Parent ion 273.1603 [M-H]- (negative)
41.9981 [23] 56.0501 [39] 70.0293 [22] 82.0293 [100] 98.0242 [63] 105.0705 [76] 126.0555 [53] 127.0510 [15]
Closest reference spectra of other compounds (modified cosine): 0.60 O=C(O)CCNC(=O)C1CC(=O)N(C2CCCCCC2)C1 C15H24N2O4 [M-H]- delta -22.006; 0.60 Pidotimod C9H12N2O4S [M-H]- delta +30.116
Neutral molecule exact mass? 274.1681
Formulas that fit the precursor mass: C11H23ClN6 (+1.1 ppm), C16H22N2O2 (-2.0 ppm), C11H22F4N2O (+2.7 ppm), C9H22N8S (-4.5 ppm); 5 CHNOPSFCl formulas within 5 ppm
Top-ranked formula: C16H22N2O2
Structure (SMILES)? CC(C)(Cc1ccccc1C)NC(=O)C1CCC(=O)N1
Which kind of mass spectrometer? Orbitrap ID-X
CE: NCE 60
